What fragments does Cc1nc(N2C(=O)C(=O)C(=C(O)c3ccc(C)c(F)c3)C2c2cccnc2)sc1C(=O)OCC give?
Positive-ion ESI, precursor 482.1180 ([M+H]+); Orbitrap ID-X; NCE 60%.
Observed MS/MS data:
|m/z|relative abundance|
|:-:|:-:|
|109.045|5|
|137.040|100|
|159.022|4|
|171.079|7|
|185.002|6|
|204.059|7|
|248.049|26|
|276.080|4|
